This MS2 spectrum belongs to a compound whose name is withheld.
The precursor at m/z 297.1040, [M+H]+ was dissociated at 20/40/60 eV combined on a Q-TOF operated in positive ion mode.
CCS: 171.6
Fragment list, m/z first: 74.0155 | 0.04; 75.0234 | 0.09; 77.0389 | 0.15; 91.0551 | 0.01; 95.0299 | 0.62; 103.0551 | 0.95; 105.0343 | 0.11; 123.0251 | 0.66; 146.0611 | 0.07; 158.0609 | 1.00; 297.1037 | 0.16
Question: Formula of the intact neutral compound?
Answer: C17H13FN2O2
Question: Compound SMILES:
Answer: O=C(NCc1ncc(-c2ccccc2)o1)c1cccc(F)c1
